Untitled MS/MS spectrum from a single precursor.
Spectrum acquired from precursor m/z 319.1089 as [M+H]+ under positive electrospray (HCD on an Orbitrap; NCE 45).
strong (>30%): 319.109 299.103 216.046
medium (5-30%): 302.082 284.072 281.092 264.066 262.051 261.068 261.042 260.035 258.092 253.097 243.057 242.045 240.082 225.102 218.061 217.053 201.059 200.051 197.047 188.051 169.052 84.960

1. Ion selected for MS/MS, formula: C16H16FN2O4+
2. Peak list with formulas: 302.082 C16H13FNO4+; 299.103 C16H15N2O4+; 281.092 C16H13N2O3+; 258.092 C15H13FNO2+; 218.061 C12H9FNO2+; 217.053 C12H8FNO2+; 216.046 C12H7FNO2+; 188.051 C11H7FNO+
3. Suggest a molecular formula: C16H15FN2O4
4. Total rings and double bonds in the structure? 10
5. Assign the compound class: Quinoline carboxylic acids
6. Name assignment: Pazufloxacin
7. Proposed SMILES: CC1COc2c(C3(N)CC3)c(F)cc3c(=O)c(C(=O)O)cn1c23
